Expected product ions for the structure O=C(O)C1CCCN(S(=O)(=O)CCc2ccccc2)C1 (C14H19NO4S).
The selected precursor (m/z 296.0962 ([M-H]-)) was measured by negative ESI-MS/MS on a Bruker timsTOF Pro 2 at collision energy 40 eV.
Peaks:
productMz = [63.9633, 64.9713, 88.9949, 119.0498, 128.0722, 148.0443];
h = [41, 32, 2, 3, 99, 100];
ann = ["O2S-", "HO2S-", "C2H3NOS-", "", "C6H10NO2-", "C5H10NO2S-"]
CCS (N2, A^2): 166.2
